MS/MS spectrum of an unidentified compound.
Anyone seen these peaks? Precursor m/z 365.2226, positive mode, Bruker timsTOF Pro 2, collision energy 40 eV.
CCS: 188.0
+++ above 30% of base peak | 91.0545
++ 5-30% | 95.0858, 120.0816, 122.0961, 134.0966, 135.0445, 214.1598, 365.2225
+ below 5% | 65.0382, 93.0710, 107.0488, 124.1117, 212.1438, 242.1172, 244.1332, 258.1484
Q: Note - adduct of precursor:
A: [M+H]+
Q: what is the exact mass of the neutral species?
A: 364.2151
Q: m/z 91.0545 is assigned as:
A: C7H7+
Q: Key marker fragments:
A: 91.0545 = benzyl/tropylium
Q: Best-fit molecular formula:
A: C23H28N2O2
Q: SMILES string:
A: OC(=O)c1ccc(CNC2CCCC3CN(Cc4ccccc4)CC32)cc1
